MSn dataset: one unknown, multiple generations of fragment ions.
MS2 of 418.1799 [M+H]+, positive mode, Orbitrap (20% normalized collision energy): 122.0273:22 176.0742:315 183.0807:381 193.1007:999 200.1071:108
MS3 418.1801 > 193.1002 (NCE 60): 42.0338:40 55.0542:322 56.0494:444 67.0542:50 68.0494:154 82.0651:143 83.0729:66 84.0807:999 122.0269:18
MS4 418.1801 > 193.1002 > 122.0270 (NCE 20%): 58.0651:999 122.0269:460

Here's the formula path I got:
C21H28N3O4S+ -(C14H11NO2)-> C7H17N2O2S+ -(C4H9N)-> C3H8NO2S+
FORMULA	C21H27N3O4S
SMILES	CCS(=O)(=O)N1CCC(NC(=O)NCc2cccc(Oc3ccccc3)c2)CC1
